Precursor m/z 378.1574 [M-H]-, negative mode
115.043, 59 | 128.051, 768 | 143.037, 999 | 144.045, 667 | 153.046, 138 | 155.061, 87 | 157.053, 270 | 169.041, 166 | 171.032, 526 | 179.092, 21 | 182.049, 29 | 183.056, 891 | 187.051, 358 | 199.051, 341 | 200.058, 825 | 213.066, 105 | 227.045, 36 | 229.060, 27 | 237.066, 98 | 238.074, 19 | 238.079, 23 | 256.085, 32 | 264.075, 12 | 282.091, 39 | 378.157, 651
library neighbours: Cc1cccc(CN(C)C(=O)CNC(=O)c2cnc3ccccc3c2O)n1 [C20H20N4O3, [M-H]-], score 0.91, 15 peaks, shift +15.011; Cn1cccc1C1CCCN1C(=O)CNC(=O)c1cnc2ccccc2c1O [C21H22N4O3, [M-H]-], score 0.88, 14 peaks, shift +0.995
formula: C20H21N5O3
fragments: 199.051 C11H7N2O2-; 187.051 C10H7N2O2-; 183.056 C11H7N2O-; 144.045 C9H6NO-; 128.051 C9H6N-
smiles: Cn1ccnc1CN(C(=O)CNC(=O)c1cnc2ccccc2c1O)C1CC1
instrument: Bruker timsTOF Pro 2
collision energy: 40 eV
ccs: 196.6
